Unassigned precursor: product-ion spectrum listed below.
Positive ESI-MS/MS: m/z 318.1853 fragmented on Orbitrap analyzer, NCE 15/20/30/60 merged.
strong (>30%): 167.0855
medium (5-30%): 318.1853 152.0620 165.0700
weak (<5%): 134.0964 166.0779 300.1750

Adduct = [M+H]+
Neutral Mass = 317.1780
Precursor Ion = C22H24NO+
Fragments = 167.0855 C13H11+; 165.0700 C13H9+; 152.0620 C12H8+
Formula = C22H23NO
Rdbe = 12
Groups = alcohol; secondary amine; benzene ring
Name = 2-[([1,1'-biphenyl]-4-ylmethyl)amino]-1-phenyl-1-propanol
Smiles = CC(NCc1ccc(-c2ccccc2)cc1)C(O)c1ccccc1
